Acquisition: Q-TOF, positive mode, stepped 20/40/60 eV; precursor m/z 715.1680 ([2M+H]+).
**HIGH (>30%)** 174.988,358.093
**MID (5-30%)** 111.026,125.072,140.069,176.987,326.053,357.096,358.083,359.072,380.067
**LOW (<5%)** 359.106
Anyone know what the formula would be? C14H19N3O4S2. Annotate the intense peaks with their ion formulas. 125.072 C6H9N2O+, 111.026 C6H7S+. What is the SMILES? c1(C2CN(S(=O)(=O)c3cc(C)sc3C)CCO2)nnc(CC)o1. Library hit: 4-[(2,5-dimethylthiophen-3-yl)sulfonyl]-2-(5-ethyl-1,3,4-oxadiazol-2-yl)morpholine.
